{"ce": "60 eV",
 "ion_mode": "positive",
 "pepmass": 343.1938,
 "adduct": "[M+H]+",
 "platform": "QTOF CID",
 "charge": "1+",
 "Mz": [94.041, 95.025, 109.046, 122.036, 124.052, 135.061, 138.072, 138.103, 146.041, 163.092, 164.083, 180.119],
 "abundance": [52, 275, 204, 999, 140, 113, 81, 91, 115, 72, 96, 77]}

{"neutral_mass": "342.1856", "diagnostic_ions": "109.046 = fluorobenzyl", "formula": "C19H23FN4O", "groups": "amide; benzene ring; pyrrolidine; pyrazole; aryl fluoride", "smiles": "CC1CNc2c(C(=O)N3CC(c4ccc(F)cc4)CC3C)cnn2C1"}
